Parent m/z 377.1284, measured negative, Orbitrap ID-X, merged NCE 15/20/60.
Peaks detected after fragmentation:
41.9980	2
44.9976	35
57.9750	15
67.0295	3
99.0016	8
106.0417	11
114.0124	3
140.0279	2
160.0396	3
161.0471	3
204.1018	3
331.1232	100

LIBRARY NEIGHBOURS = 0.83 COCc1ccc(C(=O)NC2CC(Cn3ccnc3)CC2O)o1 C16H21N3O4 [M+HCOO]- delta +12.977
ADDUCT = [M+HCOO]-
FORMULA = C16H20N4O2S
PRECURSOR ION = C17H21N4O4S-
GROUPS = amide, benzene ring
SMILES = C1(NC(=O)c2ccc(OC(C)C)cc2)CN(c2nnc(C)s2)C1
